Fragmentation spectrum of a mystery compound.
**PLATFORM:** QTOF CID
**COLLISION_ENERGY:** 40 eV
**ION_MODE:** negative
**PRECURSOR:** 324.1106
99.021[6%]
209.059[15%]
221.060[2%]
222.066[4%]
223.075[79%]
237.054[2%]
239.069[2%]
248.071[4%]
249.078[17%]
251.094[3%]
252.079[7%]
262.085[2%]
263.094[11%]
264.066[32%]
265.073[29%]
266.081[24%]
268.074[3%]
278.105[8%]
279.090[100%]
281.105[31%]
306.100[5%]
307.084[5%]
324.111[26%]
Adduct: [M-H]-
Neutral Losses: CHNO (isocyanic acid) to 281.105; CH3NO (formamide (or NH3 + CO)) to 279.090
Formula: C16H15N5O3
Smiles: Cn1c(=O)[nH]c2ncc(-c3cccc(C(=O)NCC(N)=O)c3)cc21
